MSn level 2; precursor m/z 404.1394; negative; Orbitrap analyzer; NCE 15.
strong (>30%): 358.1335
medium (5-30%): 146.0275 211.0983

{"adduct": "[M+HCOO]-", "neutral_mass": "359.1416", "precursor_ion": "C18H22N5O4S-", "fragments": "358.1335 C17H20N5O2S-; 211.0983 C12H11N4-; 146.0275 C5H8NO2S-", "neutral_losses": "CH2O2 (formic acid from the adduct) to 358.1335", "formula": "C17H21N5O2S", "rdbe": "10", "groups": "sulfonamide, pyridine, pyrimidine", "smiles": "C1C(Nc2nc(-c3cccnc3)nc3c2CCC3)CC1NS(C)(=O)=O"}
